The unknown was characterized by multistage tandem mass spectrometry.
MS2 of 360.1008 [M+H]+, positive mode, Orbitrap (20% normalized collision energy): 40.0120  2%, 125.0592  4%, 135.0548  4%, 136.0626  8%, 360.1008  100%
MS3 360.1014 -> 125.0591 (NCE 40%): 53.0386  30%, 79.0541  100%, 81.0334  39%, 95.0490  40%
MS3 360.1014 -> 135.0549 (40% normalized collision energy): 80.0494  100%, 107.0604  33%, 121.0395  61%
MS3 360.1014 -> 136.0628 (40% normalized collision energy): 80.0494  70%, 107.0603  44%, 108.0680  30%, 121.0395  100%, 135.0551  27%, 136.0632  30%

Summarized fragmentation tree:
C17H18N3O4S+ -(C10H11NO3S)-> C7H7N2O+
C17H18N3O4S+ -(C10H10NO3S)-> C7H8N2O+
Suggest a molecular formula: C17H17N3O4S. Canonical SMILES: O=C1CCCN1c1ccc(S(=O)(=O)Nc2cnc3c(c2)CCO3)cc1.
